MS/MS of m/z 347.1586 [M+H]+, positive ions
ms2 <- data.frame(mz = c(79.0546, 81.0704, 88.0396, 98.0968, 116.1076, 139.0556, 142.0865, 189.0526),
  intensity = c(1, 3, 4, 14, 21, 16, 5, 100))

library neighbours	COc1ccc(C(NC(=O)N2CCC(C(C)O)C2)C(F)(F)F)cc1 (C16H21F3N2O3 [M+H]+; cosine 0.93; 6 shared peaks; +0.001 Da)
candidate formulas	C16H21F3N2O3 (+2.6 ppm), C14H23F5N2S (+3.2 ppm), C9H24F2N8S2 (-5.8 ppm); 67 CHNOPSFCl formulas within 10 ppm
formula	C16H21F3N2O3
smiles	c1(OC)ccc(C(NC(=O)N2CCCC(CO)C2)C(F)(F)F)cc1
instrument	Bruker timsTOF Pro 2
collision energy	40 eV
ccs	175.3
